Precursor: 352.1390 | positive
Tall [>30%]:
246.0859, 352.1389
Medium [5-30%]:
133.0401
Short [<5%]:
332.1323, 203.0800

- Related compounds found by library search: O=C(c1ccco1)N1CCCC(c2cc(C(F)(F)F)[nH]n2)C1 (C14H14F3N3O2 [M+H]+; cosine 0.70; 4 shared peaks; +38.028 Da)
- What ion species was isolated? [M+H]+
- Proposed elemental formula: C16H16F3N5O
- Assign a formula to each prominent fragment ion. 332.1323 C16H16F2N5O+; 246.0859 C10H11F3N3O+; 133.0401 C7H5N2O+
- In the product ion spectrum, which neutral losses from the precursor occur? FH (hydrogen fluoride) to 332.1323
- Candidate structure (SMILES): Cn1cc(C#N)cc1C(=O)N1CCCC(c2ncc(C(F)(F)F)[nH]2)C1
- Common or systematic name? 1-methyl-5-{3-[5-(trifluoromethyl)-1H-imidazol-2-yl]piperidine-1-carbonyl}-1H-pyrrole-3-carbonitrile
- Which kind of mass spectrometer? Bruker timsTOF Pro 2
- Energy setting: 20 eV
